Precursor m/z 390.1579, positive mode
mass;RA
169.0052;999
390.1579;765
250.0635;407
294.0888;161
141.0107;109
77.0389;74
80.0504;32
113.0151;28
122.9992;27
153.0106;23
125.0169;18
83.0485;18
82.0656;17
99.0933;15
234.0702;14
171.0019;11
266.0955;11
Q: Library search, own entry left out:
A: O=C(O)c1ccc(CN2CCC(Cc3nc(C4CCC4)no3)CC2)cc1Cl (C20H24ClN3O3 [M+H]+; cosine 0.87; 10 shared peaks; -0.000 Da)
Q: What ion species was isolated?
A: [M+H]+
Q: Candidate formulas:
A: C20H24ClN3O3 (0.0 ppm), C19H24N3O4P (+0.5 ppm), C18H29ClNO4P (-4.2 ppm), C15H30Cl2FN3OS (+9.1 ppm), C10H21F2N7O7 (+9.2 ppm); 104 CHNOPSFCl formulas within 10 ppm
Q: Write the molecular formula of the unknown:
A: C20H24ClN3O3
Q: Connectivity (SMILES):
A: O=C(O)c1ccc(Cl)c(CN2CCC(Cc3nc(C4CCC4)no3)CC2)c1
Q: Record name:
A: 4-chloro-3-({4-[(3-cyclobutyl-1,2,4-oxadiazol-5-yl)methyl]piperidin-1-yl}methyl)benzoic acid
Q: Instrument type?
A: Bruker timsTOF Pro 2
Q: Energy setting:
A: 20/40/60 eV combined
Q: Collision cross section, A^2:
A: 242.4
